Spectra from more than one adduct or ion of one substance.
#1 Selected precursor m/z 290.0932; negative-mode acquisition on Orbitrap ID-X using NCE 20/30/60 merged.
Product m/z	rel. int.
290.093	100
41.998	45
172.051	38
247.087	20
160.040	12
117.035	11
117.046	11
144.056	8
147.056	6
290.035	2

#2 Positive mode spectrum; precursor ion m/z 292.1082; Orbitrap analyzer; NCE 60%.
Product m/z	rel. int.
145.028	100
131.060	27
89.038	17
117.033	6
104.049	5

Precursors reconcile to 291.1005 from 290.0932 as [M-H]-, 291.1009 from 292.1082 as [M+H]+.
Q: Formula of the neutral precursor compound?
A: C17H13N3O2
Q: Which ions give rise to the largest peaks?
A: from the [M-H]- precursor, 172.051 C9H6N3O-; 160.040 C9H6NO2-; 117.046 C7H5N2-; 117.035 C8H5O-; 41.998 CNO-
Q: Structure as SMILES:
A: O=C(NCc1nc2ccccc2[nH]1)c1coc2ccccc12
